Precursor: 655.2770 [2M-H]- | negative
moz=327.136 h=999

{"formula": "C18H20N2O4", "rdbe": "10", "instrument": "Bruker timsTOF Pro 2", "collision_energy": "20 eV", "ccs": "250.2"}
